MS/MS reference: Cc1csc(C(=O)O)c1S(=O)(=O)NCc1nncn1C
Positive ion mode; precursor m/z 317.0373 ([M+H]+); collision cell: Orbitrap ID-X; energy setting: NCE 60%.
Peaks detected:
strong (>30%): 84.055 [C3H6N3+] 96.055 [C4H6N3+] 141.000 [C6H5O2S+] 111.066 [C4H7N4+]
medium (5-30%): 69.044 42.034 170.957 [C6H3O2S2+] 125.005 [C6H5OS+]
